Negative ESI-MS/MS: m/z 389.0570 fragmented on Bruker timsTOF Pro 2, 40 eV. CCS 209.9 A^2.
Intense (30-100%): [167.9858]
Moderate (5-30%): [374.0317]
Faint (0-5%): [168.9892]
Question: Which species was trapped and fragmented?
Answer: [M-H]-
Question: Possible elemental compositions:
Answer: C9H19F4N2O6PS (+1.3 ppm), C18H16Cl2N4O2 (-1.9 ppm), C9H18Cl2FN8O2P (-2.2 ppm), C13H10N8O7 (-7.6 ppm), C20H20ClO2PS (+8.4 ppm); 216 CHNOPSFCl formulas within 10 ppm
Question: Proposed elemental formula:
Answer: C18H16Cl2N4O2
Question: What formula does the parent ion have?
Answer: C18H15Cl2N4O2-
Question: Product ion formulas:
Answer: 374.0317 C17H12Cl2N4O2-; 167.9858 C7H3ClNO2-
Question: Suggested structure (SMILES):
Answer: COc1ccc(NC(=O)c2nc(-n3nc(C)cc3C)ccc2Cl)cc1Cl
